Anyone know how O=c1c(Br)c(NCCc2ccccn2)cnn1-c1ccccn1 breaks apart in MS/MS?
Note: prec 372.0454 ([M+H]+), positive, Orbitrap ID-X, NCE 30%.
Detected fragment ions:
[106.065 / 408 [C7H8N+] | 121.040 / 1000 | 172.087 / 281 | 198.066 / 155 [C11H8N3O+] | 264.125 / 135 [C15H14N5+] | 278.988 / 181 [C10H8BrN4O+] | 292.120 / 156 [C16H14N5O+] | 372.045 / 86 [C16H15BrN5O+]]
